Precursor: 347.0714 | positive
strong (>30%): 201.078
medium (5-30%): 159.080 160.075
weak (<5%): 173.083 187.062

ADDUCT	[M+H]+
CANDIDATE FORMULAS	C16H12ClFN4O2 (+2.4 ppm), C11H17F2O8P (+3.5 ppm), C16H11F5O3 (+3.7 ppm), C9H16F6N2OS2 (+9.5 ppm); 121 CHNOPSFCl formulas within 10 ppm
FORMULA	C16H12ClFN4O2
PRECURSOR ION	C16H13ClFN4O2+
FRAGMENTS	201.078 C10H9N4O+, 173.083 C9H9N4+
GROUPS	amide; benzene ring; aryl fluoride; aryl chloride
SMILES	O=C(COc1ccc(F)cc1Cl)Nc1ccc(-c2nnc[nH]2)cc1
INSTRUMENT	Bruker timsTOF Pro 2
COLLISION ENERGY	40 eV
CCS	187.0
